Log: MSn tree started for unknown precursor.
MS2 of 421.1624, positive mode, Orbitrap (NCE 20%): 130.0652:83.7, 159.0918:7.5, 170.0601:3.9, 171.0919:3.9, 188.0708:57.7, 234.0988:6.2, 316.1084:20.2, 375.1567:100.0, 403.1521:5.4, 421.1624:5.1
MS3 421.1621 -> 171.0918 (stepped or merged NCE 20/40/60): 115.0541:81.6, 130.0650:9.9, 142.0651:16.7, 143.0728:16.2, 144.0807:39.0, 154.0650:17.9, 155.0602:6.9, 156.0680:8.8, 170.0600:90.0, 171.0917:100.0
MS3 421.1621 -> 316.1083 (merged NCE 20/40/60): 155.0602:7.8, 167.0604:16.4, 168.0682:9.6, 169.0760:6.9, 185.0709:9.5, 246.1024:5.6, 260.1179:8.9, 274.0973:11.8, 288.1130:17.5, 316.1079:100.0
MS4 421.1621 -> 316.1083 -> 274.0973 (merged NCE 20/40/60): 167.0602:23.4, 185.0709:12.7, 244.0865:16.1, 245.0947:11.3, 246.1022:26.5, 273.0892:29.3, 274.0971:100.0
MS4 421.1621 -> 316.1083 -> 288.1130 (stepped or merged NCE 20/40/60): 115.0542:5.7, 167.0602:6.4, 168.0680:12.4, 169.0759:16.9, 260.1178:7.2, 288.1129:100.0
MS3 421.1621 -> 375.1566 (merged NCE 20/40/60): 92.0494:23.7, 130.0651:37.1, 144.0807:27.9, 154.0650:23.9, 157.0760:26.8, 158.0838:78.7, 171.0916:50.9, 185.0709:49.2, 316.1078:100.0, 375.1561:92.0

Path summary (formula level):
C21H21N6O4+ -(C10H10N4O4)-> C11H11N2+
C21H21N6O4+ -(CH2O2)-> C20H19N6O2+
{"adduct": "[M+H]+", "formula": "C21H20N6O4", "smiles": "Cn1nnc(-c2ccc(OCC(=O)NC(Cc3c[nH]c4ccccc34)C(=O)O)cc2)n1"}
